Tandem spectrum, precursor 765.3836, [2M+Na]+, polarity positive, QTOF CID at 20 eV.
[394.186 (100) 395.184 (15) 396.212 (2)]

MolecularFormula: C19H25N5O3.
